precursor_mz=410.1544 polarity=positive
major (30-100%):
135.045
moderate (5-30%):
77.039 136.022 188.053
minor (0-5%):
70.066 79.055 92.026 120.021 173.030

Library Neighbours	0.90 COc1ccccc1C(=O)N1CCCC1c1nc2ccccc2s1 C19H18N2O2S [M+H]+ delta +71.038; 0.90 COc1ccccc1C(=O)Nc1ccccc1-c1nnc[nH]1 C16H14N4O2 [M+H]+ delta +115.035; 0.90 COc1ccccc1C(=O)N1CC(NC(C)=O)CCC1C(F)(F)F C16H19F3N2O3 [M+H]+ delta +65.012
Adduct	[M+H]+
Neutral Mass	409.1460
Formula	C22H23N3O3S
Fragments	188.053 C11H10NS+; 136.022 C7H6NS+; 135.045 C8H7O2+; 77.039 C6H5+
Diagnostic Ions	135.045 = methylenedioxybenzyl or methoxybenzoyl, 77.039 = phenyl, 70.066 = pyrrolinium (proline/pyrrolidine immonium)
Groups	amide, methoxy, benzene ring, pyrrolidine, thiazole
Smiles	COc1ccccc1C(=O)NCCC(=O)N1CCCC1c1nc2ccccc2s1
Instrument	Bruker timsTOF Pro 2
Collision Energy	60 eV
Ccs	193.5
